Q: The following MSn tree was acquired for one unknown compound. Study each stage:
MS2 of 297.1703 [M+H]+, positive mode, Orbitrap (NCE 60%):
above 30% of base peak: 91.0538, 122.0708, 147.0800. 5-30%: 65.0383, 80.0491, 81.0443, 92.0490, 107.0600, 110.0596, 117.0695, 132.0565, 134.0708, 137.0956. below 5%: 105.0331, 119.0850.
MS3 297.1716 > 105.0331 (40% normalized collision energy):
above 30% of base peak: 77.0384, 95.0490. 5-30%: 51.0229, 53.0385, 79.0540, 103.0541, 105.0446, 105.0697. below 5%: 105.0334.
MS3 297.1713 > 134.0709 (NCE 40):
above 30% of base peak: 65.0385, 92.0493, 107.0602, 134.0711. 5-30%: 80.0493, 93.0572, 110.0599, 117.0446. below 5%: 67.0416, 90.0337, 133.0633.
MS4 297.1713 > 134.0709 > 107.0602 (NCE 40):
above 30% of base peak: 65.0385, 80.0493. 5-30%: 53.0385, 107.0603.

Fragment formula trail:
C17H21N4O+ -(C10H16N4)-> C7H5O+
C17H21N4O+ -(C10H13NO)-> C7H8N3+ -(CHN)-> C6H7N2+
FORMULA	C17H20N4O
SMILES	CC(C)c1ccc(C(=O)N2CCc3nc(N)ncc3C2)cc1
